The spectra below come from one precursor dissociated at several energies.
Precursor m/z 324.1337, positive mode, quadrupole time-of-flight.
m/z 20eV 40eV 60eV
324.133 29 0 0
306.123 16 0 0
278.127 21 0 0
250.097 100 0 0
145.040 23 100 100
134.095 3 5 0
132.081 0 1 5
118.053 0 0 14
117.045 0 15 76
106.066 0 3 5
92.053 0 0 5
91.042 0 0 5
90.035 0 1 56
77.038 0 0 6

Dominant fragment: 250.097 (C15H12N3O+) at low energy, 145.040 (C8H5N2O+) at high energy.
Adduct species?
[M+H]+
Label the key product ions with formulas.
306.123 C18H16N3O2+, 278.127 C17H16N3O+, 250.097 C15H12N3O+, 145.040 C8H5N2O+, 118.053 C7H6N2+, 117.045 C7H5N2+, 90.035 C6H4N+
Which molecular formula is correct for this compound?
C18H17N3O3
What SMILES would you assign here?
c12ccc(C(=O)Nc3ccc(CC(C)C(=O)O)cc3)cc1cn[nH]2
